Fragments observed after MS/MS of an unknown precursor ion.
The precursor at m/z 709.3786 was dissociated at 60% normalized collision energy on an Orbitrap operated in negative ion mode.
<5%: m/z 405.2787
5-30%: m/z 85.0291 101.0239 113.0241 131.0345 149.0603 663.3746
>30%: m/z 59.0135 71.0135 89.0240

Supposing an [M+HCOO]- ion, M works out to 709.3786 - 44.9982 = 664.3804 Da.
Candidates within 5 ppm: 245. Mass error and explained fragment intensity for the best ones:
C33H56N6O4S2 -0.1 ppm, 96%
C25H49F5N10O5 -0.5 ppm, 96%
C38H50F2N4O4 +0.6 ppm, 96%
C33H48N10O5 -0.8 ppm, 96%
C36H56O11 -2.8 ppm, 100%
Formula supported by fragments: C36H56O11, -2.8 ppm, RDBE 9.
Fragment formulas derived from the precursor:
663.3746 C36H55O11-, loss of formic acid from the adduct (CH2O2)
131.0345 C5H7O4-, loss of C32H50O9
101.0239 C4H5O3-, loss of C33H52O10
89.0240 C3H5O3-, loss of C34H52O10
85.0291 C4H5O2-, loss of C33H52O11
71.0135 C3H3O2-, loss of C34H54O11
59.0135 C2H3O2-, loss of C35H54O11; acetate or sugar cross-ring ion
These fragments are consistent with Esculentoside B, C36H56O11 (COC(=O)C1(C)CCC2(C(=O)O)CCC3(C)C(=CCC4C5(C)CC(O)C(OC6OCC(O)C(O)C6O)C(C)(CO)C5CCC43C)C2C1).
Biosynthetic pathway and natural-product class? Terpenoids > Triterpenoids > Oleanane triterpenoids
